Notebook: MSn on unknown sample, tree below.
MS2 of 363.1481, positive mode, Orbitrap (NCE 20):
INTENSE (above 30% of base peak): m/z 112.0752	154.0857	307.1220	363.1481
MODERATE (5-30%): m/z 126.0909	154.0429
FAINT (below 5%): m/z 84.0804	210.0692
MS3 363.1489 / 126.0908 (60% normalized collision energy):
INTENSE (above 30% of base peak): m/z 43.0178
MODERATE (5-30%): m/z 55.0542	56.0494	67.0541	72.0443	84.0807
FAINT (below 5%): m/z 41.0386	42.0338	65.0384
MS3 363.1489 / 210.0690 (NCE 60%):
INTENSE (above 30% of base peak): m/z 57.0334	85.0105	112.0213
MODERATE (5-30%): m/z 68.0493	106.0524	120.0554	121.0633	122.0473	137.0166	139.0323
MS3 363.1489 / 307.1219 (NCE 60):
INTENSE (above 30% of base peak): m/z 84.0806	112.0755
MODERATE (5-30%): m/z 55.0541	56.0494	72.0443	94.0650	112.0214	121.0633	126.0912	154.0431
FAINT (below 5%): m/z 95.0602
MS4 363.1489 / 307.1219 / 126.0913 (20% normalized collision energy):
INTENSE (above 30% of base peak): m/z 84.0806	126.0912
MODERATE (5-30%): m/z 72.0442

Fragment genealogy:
C17H23N4O3S+, minus C10H11N3O2S gives C7H12NO+
C17H23N4O3S+, minus C8H11NO2 gives C9H12N3OS+
C17H23N4O3S+, minus C3H4O gives C14H19N4O2S+, minus C7H7N3OS gives C7H12NO+
Adduct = [M+H]+
Formula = C17H22N4O3S
Smiles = o1c(CC)nnc1-c1cc(NC(=O)C2CCN(C(C)=O)CC2)c(C)s1
Name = 1-ACETYL-N-[5-(5-ETHYL-1,3,4-OXADIAZOL-2-YL)-2-METHYLTHIOPHEN-3-YL]PIPERIDINE-4-CARBOXAMIDE
